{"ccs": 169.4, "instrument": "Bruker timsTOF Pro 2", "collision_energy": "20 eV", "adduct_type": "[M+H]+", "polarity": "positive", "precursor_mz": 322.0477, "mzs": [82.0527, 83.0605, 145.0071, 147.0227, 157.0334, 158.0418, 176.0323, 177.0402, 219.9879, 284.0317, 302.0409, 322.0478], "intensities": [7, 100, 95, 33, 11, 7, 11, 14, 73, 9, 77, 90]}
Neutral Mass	321.0395
Formula	C11H10F3N3O3S
Smiles	Cc1[nH]ncc1S(=O)(=O)Nc1cc(C(F)(F)F)ccc1O
